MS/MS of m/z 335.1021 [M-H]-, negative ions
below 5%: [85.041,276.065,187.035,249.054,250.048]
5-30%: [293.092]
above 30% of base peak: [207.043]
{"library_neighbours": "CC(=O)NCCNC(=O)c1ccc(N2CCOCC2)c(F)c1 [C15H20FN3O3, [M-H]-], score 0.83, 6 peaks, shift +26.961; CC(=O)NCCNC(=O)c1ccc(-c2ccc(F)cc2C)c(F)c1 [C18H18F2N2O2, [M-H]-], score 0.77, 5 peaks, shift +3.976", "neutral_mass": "336.1086", "candidate_formulas": "C17H15F3N2O2 (+2.4 ppm), C13H24Cl2F2O3 (+6.9 ppm), C16H17FN2O5 (-8.3 ppm), C15H23F2O2PS (-9.1 ppm); 82 CHNOPSFCl formulas within 10 ppm", "formula": "C17H15F3N2O2", "fragments": "293.092 C15H12F3N2O-, 276.065 C15H9F3NO-, 207.043 C12H6F3-, 85.041 C3H5N2O-", "rdbe": "10", "smiles": "CC(=O)NCCNC(=O)c1ccc(-c2cc(F)c(F)c(F)c2)cc1", "instrument": "Bruker timsTOF Pro 2", "collision_energy": "40 eV", "ccs": "192.3"}
